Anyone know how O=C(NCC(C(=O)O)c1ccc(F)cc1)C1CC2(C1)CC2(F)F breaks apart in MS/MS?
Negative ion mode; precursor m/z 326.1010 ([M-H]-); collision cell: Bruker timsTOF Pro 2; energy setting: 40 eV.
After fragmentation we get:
high at m/z 120.045 [C7H6NO-]; 160.058 [C7H8F2NO-].
mid at m/z 77.039 [C6H5-]; 77.041; 120.049.
